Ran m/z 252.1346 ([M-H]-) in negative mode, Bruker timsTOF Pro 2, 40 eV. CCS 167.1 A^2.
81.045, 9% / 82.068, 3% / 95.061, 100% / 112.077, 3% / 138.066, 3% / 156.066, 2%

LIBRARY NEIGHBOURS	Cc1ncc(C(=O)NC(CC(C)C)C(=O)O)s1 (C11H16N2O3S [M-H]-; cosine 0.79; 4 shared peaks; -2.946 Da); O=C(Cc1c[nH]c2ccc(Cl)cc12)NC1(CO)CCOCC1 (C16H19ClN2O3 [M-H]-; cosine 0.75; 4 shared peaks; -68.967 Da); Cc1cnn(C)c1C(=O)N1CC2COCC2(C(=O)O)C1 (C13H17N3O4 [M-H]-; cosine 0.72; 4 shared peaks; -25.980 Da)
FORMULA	C12H19N3O3
PRECURSOR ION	C12H18N3O3-
SMILES	CCCCC(NC(=O)c1cc(C)nn1C)C(=O)O
NAME	2-[(1,3-dimethyl-1H-pyrazol-5-yl)formamido]hexanoic acid
